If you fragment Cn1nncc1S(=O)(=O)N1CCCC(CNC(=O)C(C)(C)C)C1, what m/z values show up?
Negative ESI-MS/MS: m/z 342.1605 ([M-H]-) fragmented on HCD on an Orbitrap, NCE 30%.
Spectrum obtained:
54.0346: 16
82.0408: 20
146.0029: 79
197.1659: 100
342.1608: 14
